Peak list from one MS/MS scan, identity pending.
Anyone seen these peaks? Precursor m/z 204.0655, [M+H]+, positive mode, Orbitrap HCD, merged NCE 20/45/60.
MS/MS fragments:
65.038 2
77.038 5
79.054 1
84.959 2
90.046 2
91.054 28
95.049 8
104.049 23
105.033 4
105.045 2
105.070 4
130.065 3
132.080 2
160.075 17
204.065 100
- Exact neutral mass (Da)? 203.0582
- Fragment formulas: 160.075 C10H10NO+; 77.038 C6H5+
- Deduce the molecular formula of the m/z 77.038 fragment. C6H5+
- Which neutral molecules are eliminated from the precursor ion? CO2 (carbon dioxide) to 160.075
- Provide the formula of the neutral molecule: C11H9NO3
- double_bond_equivalents: 8
- What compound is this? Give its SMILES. Cc1nc(-c2ccccc2)oc1C(=O)O
